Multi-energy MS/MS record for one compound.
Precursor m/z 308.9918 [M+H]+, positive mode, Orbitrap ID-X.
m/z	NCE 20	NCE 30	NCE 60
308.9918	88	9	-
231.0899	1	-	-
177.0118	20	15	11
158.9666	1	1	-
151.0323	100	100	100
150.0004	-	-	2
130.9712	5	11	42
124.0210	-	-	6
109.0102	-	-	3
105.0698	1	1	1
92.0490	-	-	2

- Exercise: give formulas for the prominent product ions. 177.0118 C8H5N2OS+, 151.0323 C7H7N2S+, 130.9712 C5H4ClS+
- Neutral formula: C13H9ClN2OS2
- Proposed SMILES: O=C(Cc1ccc(Cl)s1)Nc1nc2ccccc2s1
